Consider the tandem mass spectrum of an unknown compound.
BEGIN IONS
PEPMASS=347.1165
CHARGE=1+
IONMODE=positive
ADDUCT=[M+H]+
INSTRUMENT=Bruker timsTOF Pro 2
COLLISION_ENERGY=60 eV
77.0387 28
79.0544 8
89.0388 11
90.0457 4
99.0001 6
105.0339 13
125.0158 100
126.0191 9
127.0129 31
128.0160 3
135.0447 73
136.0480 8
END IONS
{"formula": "C18H19ClN2O3", "smiles": "CN(CC(=O)NCc1ccc2c(c1)OCO2)Cc1cccc(Cl)c1"}
